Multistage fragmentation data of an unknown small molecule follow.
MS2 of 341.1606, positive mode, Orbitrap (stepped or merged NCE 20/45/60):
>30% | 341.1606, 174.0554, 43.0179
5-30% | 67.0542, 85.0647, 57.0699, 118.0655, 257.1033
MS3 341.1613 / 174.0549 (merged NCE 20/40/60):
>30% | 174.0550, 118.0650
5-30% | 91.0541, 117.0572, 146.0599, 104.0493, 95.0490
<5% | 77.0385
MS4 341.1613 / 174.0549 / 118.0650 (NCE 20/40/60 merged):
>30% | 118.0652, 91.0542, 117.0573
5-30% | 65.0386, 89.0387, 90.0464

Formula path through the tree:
C18H21N4O3+, minus C8H13N3O gives C10H8NO2+, minus C2O2 gives C8H8N+
adduct	[M+H]+
formula	C18H20N4O3
smiles	O=C1CCc2cc(C(=O)Nc3cnn(CC4CCCO4)c3)ccc2N1
